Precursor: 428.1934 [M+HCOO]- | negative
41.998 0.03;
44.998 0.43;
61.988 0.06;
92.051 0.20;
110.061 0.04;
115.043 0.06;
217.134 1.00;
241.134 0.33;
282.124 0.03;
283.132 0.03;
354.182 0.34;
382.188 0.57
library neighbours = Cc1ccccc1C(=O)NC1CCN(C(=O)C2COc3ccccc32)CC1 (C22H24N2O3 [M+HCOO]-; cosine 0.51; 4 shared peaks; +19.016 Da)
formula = C20H25N5O3
fragments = 382.188 C20H24N5O3-, 217.134 C13H17N2O-, 115.043 C8H5N-, 110.061 C6H8NO-, 92.051 C6H6N-
smiles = O=C(Nc1ccc(C(=O)N2CCCCCC2)cc1)c1cn(C2CCOC2)nn1
name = N-[4-(azepane-1-carbonyl)phenyl]-1-(oxolan-3-yl)-1H-1,2,3-triazole-4-carboxamide
instrument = Orbitrap ID-X, MSn scans merged into one pseudo-MS2
collision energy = NCE 15/20/40/60 merged
